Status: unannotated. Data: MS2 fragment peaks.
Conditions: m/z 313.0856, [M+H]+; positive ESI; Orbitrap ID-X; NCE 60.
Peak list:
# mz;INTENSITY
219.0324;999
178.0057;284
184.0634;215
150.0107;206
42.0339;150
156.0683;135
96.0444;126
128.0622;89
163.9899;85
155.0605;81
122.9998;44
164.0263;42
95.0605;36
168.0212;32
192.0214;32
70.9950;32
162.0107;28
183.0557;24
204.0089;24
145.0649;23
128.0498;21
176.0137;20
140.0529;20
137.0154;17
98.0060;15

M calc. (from [M+H]+): 313.0856 - 1.0073 = 312.0783 Da
Only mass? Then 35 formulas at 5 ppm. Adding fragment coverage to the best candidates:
C12H14FN4O3P -1.4 ppm, 98%
C16H13ClN4O +1.7 ppm, 98%
C15H13N4O2P +2.3 ppm, 98%
C14H18ClN2O2P -3.6 ppm, 97%
Both C16H13ClN4O and C15H13N4O2P annotate the same product ions, yet the formula is C16H13ClN4O (+1.7 ppm, RDBE 12).
With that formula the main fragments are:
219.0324 C11H8ClN2O+, loss of C5H6N2
156.0683 C10H8N2+, loss of C6H6ClN2O
155.0605 C10H7N2+, loss of C6H7ClN2O
95.0605 C5H7N2+, loss of C11H7ClN2O
Likely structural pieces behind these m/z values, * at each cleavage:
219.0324 *C(=O)c1cn(C)nc1-c1ccccc1Cl
156.0683 *c1ccccc1-c1nn(C)cc1*
155.0605 *c1ccccc1-c1nn(C)cc1*
95.0605 *Nc1ccncc1
Our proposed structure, c1ccc(-c2nn(C)cc2C(=O)Nc2ccncc2)c(Cl)c1, matches the formula C16H13ClN4O.
